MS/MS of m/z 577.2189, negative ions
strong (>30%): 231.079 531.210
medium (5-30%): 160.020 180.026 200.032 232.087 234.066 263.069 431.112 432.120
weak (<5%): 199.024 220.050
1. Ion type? [M+HCOO]-
2. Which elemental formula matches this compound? C29H27F3N6O
3. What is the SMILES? Cc1ccc(C(=O)Nc2ccc(CN3CCN(C)CC3)c(C(F)(F)F)c2)cc1C#Cc1cnc2[nH]ncc2c1
4. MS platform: Orbitrap ID-X
5. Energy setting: NCE 15/20/60 merged
